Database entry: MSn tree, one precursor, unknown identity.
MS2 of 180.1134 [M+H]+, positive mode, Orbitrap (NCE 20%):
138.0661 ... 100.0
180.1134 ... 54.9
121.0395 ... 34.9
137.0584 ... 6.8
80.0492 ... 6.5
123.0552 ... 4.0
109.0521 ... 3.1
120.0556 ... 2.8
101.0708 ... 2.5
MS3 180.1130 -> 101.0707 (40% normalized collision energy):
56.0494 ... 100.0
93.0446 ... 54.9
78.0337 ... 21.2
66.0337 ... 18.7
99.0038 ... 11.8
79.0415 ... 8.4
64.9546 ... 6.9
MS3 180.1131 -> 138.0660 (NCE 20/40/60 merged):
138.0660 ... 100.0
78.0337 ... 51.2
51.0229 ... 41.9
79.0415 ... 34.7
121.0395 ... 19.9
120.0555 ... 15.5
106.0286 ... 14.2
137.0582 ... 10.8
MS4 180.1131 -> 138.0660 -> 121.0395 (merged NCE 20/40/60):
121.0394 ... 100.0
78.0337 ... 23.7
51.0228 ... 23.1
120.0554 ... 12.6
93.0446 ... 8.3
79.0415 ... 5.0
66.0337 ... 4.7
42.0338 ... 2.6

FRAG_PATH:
C9H14N3O+ -(C5H5N)-> C4H9N2O+
C9H14N3O+ -(C3H6)-> C6H8N3O+ -(H3N)-> C6H5N2O+
Determine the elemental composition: C9H13N3O. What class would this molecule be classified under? Organoheterocyclic compounds > Pyridines and derivatives > Pyridinecarboxylic acids and derivatives. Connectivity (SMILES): CC(C)NNC(=O)c1ccncc1. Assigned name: iproniazid.
